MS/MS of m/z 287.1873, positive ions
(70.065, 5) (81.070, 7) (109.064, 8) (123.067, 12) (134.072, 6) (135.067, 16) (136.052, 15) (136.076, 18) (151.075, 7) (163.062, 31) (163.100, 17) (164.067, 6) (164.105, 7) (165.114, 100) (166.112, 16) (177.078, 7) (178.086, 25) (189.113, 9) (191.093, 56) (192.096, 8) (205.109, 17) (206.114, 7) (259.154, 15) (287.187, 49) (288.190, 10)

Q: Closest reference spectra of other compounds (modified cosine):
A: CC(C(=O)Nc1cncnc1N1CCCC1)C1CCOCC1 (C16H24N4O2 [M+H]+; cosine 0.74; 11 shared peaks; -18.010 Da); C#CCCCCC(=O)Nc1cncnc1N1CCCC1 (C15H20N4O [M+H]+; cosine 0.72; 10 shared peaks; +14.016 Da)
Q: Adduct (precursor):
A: [M+H]+
Q: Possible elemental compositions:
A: C16H22N4O (+2.3 ppm), C14H27N2O2P (-3.5 ppm), C15H27ClN2O (-4.1 ppm), C13H26N4OS (-9.5 ppm); 11 CHNOPSFCl formulas within 10 ppm
Q: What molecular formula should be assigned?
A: C16H22N4O
Q: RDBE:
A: 8
Q: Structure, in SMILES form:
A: O=C(CC1C=CCCC1)Nc1cncnc1N1CCCC1
Q: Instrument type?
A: Bruker timsTOF Pro 2
Q: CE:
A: 40 eV
Q: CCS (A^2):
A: 172.0
